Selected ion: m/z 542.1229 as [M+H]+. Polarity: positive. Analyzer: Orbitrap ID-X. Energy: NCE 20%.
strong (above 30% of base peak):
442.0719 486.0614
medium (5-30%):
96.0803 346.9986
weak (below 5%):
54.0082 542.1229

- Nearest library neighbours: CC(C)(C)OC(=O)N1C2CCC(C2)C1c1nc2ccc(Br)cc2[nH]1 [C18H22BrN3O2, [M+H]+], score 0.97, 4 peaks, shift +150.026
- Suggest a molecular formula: C27H26BrF2N3O2
- Give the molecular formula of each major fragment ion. 442.0719 C22H19BrF2N3+, 346.9986 C16H10BrF2N2+, 96.0803 C6H10N+
- Tentative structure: CC(C)(C)OC(=O)N1CC2(CC2)CC1c1ncc(-c2ccc3c(c2)C(F)(F)c2cc(Br)ccc2-3)[nH]1
